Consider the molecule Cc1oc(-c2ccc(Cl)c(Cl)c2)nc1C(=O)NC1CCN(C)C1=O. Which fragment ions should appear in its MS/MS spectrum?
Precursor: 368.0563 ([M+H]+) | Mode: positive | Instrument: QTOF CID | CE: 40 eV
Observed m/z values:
#mz,height
98.061,49
183.973,90
211.968,27
225.983,19
227.999,4
252.994,19
253.977,100
271.989,10
279.009,14
322.051,7
CCS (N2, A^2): 188.8
